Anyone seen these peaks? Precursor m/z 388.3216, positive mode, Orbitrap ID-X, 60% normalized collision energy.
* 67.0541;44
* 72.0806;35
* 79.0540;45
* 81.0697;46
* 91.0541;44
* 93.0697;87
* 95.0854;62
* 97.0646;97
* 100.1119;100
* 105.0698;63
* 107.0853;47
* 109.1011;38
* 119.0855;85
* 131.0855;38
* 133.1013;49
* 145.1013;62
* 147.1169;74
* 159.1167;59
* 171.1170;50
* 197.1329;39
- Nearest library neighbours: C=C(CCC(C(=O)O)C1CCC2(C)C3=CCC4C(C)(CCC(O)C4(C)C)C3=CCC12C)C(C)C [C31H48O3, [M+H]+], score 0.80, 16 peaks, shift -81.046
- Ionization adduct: [M+H]+
- Formula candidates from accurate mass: C18H41N7S (-0.2 ppm), C22H42FNO3 (-1.4 ppm), C25H41NO2 (+1.5 ppm), C20H42ClN5 (+3.7 ppm)
- Candidate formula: C25H41NO2
- Structural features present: ketone, tertiary amine, steroid-type tetracycle
- Annotation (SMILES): CCN(CC)CCOC1CCC2(C)C(=CCC3C4CCC(=O)C4(C)CCC32)C1
